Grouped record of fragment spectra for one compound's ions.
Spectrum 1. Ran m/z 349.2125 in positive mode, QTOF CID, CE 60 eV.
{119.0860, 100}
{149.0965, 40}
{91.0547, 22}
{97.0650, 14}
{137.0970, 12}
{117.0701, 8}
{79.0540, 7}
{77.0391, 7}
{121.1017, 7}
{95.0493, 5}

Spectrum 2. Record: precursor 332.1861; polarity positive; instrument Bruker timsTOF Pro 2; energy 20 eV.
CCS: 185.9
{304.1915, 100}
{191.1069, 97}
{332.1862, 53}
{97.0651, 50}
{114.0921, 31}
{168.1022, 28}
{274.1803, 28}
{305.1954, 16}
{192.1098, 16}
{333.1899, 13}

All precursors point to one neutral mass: 348.2052 from 349.2125 as [M+H]+, 348.2054 from 332.1861 as [M+H-NH3]+.
{"formula": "C19H28N2O4", "fragments": "from the [M+H]+ precursor, 149.0965 C10H13O+, 137.0970 C9H13O+, 119.0860 C9H11+, 97.0650 C6H9O+, 91.0547 C7H7+", "smiles": "Cc1cc(C)c(C)c(OCCC(=O)NCC2(C(N)=O)CCOCC2)c1", "name": "4-{[3-(2,3,5-trimethylphenoxy)propanamido]methyl}oxane-4-carboxamide"}
